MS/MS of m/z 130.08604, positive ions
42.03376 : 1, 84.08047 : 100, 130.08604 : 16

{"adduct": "[M+H]+", "candidate_formulas": "C6H11NO2 (-1.7 ppm)", "formula": "C6H11NO2", "name": "2-(Pyrrolidin-1-yl)acetic acid", "smiles": "O=C(O)CN1CCCC1", "instrument": "Orbitrap ID-X", "collision_energy": "NCE 30%"}
